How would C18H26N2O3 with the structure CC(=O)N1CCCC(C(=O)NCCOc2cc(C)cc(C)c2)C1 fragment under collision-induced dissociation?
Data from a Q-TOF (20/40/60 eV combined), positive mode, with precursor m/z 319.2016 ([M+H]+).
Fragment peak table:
197.1292   100% C10H17N2O2+, 112.0765   59% C6H10NO+, 319.2025   42% C18H27N2O3+, 84.0816   22% C5H10N+, 138.0923   22% C8H12NO+,
154.0870   16% C8H12NO2+, 126.0921   10% C7H12NO+, 301.1917   7% C18H25N2O2+, 111.0929   4% C6H11N2+, 149.0968   3% C10H13O+,
155.1187   3% C8H15N2O+, 94.0662   2% C6H8N+
Collision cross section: 176.4
